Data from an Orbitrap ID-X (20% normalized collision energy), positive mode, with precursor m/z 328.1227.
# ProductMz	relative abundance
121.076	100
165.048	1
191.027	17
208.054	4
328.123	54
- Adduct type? [M+H]+
- Which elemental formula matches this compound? C16H17N5OS
- Notes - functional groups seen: amide; pyrazole; thiazole
- What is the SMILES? n1ccc2n1CCC(NC(=O)c1sc(-n3cccc3)nc1C)C2
